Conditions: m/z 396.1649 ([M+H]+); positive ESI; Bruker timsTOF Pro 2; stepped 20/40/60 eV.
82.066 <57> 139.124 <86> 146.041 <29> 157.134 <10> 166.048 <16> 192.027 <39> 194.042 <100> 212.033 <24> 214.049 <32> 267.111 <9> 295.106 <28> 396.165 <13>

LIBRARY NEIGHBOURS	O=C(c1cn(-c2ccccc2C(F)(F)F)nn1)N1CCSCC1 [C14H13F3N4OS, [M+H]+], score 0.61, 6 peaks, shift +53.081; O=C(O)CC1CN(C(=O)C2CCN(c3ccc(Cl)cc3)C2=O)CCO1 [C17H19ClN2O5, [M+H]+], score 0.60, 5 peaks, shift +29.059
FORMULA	C18H20F3N5O2
SMILES	CC(=O)N(C)C1CCN(C(=O)c2cn(-c3ccccc3C(F)(F)F)nn2)CC1
NAME	N-methyl-N-(1-{1-[2-(trifluoromethyl)phenyl]-1H-1,2,3-triazole-4-carbonyl}piperidin-4-yl)acetamide
